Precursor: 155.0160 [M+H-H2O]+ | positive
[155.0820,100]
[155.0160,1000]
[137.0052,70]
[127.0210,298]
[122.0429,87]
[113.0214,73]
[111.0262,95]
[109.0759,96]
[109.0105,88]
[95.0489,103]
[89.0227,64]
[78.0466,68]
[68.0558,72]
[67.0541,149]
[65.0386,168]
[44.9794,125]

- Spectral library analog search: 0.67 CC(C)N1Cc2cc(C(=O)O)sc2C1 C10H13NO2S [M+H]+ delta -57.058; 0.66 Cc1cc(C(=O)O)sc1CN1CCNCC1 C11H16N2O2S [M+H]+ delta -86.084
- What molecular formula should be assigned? C7H8O3S
- Looking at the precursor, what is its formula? C7H7O2S+
- Assigned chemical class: Organoheterocyclic compounds > Thiophenes > Thiophene carboxylic acids and derivatives
- Structure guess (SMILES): c1(C(=O)O)ccc(COC)s1
- Which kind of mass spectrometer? Orbitrap ID-X
- Energy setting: NCE 20/30/60 merged
